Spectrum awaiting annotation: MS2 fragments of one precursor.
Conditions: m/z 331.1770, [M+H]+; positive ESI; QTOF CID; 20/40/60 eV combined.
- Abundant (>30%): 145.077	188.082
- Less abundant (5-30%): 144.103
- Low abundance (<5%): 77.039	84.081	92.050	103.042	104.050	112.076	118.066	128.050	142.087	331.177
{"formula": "C17H22N4O3", "groups": "ester, methoxy, urea, benzene ring, piperidine, imidazole", "smiles": "COC(=O)C1CCCN(C(=O)NCc2nc3ccccc3n2C)C1", "name": "methyl 1-{[(1-methyl-1H-1,3-benzodiazol-2-yl)methyl]carbamoyl}piperidine-3-carboxylate"}
